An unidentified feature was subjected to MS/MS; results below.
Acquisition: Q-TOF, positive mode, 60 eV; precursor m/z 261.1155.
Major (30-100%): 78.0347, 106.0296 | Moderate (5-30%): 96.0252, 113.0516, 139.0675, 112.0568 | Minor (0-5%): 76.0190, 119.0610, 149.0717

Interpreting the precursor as [M+H]+ gives M = 261.1155 - 1.0073, i.e. 260.1082 Da.
19 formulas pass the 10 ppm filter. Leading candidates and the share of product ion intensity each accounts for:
C15H17ClN2 +0.8 ppm, 77%
C10H14F2N4O2 -1.0 ppm, 100%
C11H18FN2O2P -3.0 ppm, 100%
C13H13FN4O +3.4 ppm, 100%
C10H17FN4OS -9.6 ppm, 100%
C13H13FN4O and C10H14F2N4O2 explain the fragments about equally well. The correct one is C13H13FN4O (+3.4 ppm, RDBE 9).
Going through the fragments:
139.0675 C7H8FN2+, loss of C6H6N2O
113.0516 C5H6FN2+, loss of C8H8N2O
106.0296 C6H4NO+, loss of C7H10FN3
96.0252 C5H3FN+, loss of C8H11N3O
Correct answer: O=C(NCCNc1ncccc1F)c1cccnc1 with formula C13H13FN4O
